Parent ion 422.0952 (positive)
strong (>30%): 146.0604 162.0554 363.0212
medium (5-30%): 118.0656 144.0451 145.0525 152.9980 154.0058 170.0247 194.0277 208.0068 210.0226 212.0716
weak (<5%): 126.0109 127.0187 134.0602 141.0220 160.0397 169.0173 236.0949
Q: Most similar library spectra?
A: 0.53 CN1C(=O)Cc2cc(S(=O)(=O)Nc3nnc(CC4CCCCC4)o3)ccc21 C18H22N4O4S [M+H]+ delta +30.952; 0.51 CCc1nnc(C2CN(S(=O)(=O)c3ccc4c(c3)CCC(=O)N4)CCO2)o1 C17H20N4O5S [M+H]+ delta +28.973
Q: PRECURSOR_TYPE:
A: [M+H]+
Q: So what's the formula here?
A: C19H20ClN3O4S
Q: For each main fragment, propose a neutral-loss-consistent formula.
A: 363.0212 C16H12ClN2O4S+, 210.0226 C9H8NO3S+, 194.0277 C9H8NO2S+, 154.0058 C7H5ClNO+, 146.0604 C9H8NO+
Q: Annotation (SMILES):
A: CC(C)NC(=O)c1ccc(Cl)c(NS(=O)(=O)c2ccc3c(c2)CCC(=O)N3)c1
Q: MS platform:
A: Bruker timsTOF Pro 2
Q: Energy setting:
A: 40 eV
Q: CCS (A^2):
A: 206.6
